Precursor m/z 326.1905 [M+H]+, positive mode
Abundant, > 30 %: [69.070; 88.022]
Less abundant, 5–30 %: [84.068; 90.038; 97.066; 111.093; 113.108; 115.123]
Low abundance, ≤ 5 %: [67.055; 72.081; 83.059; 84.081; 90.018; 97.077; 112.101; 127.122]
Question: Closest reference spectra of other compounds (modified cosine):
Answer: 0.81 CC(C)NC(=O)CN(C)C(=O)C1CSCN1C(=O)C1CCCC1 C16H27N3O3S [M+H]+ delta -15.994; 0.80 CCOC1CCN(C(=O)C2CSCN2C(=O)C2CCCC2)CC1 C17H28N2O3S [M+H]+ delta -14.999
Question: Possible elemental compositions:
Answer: C16H27N3O2S (+2.5 ppm), C13H26ClF2N5 (-3.9 ppm), C12H27N3O7 (-5.2 ppm), C18H28ClNO2 (+7.3 ppm), C13H29Cl2N5 (+9.9 ppm); 26 CHNOPSFCl formulas within 10 ppm
Question: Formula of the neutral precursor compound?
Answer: C16H27N3O2S
Question: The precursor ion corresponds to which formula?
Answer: C16H28N3O2S+
Question: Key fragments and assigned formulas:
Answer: 115.123 C6H15N2+, 113.108 C6H13N2+, 111.093 C6H11N2+, 97.066 C6H9O+, 90.038 C3H8NS+, 88.022 C3H6NS+, 84.068 C4H8N2+, 69.070 C5H9+
Question: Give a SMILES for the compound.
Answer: CCN1CCN(C(=O)C2CSCN2C(=O)C2CCCC2)CC1
Question: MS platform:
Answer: Bruker timsTOF Pro 2
Question: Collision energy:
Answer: 60 eV
Question: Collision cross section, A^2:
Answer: 174.3
